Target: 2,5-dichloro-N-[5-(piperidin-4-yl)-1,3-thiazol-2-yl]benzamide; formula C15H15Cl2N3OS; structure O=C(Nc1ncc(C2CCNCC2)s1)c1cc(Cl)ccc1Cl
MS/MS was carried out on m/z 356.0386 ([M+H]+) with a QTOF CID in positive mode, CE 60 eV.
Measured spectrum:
	82.0660,"25" (C5H8N+)
	91.0554,"32"
	93.0584,"24"
	108.0820,"65"
	108.9850,"174" (C4HN2S+)
	144.9615,"880"
	172.9590,"1000"
